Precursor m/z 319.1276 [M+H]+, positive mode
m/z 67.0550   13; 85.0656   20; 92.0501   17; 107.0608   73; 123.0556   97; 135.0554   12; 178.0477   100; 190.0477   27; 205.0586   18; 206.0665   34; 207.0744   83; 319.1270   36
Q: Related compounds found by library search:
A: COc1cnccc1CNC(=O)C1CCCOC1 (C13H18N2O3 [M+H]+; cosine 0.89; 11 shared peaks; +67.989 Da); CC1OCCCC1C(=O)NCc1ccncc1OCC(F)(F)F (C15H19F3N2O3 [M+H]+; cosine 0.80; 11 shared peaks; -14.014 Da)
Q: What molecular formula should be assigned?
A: C14H17F3N2O3
Q: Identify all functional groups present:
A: amide; pyridine; trifluoromethyl
Q: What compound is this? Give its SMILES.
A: O=C(NCc1ccncc1OCC(F)(F)F)C1CCCOC1
Q: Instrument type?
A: Bruker timsTOF Pro 2
Q: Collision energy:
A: 40 eV
